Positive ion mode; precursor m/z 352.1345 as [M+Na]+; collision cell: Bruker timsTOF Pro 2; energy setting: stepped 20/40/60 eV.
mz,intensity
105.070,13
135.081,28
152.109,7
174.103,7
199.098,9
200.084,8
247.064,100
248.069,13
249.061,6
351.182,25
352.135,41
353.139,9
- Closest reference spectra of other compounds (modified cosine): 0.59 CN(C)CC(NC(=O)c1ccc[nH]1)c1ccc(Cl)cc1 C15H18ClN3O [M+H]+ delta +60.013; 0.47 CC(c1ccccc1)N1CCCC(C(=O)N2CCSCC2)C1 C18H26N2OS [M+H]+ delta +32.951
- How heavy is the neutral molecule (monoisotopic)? 329.1449
- Candidate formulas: C11H25ClFN5OS (+0.1 ppm), C19H23NO2S (+1.0 ppm), C9H21F2N7O2S (+2.2 ppm), C13H28ClNO4S (+7.7 ppm); 43 CHNOPSFCl formulas within 10 ppm
- Empirical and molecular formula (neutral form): C19H23NO2S
- Key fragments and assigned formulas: 247.064 C11H14NNaO2S+; 199.098 C11H14NNaO+; 105.070 C8H9+
- Proper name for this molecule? N-[2-(2-methylphenyl)ethyl]-2-[(2-methylphenyl)methanesulfinyl]acetamide
- SMILES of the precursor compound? Cc1ccccc1CCNC(=O)CS(=O)Cc1ccccc1C
